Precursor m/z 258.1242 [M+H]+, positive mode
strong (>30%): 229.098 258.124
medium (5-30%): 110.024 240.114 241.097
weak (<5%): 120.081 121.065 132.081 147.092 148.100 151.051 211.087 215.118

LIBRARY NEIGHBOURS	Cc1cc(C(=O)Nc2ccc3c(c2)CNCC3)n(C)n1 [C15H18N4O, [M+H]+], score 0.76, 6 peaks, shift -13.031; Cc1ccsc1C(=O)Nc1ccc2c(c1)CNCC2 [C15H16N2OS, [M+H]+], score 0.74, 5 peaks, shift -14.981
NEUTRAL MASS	257.1164
FORMULA	C14H15N3O2
NEUTRAL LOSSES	H2O (water) to 240.114
GROUPS	amide, secondary amine, benzene ring
SMILES	o1cnc(C(=O)Nc2ccc3c(c2)CNCC3)c1C
INSTRUMENT	Bruker timsTOF Pro 2
COLLISION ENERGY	20 eV
CCS	169.8
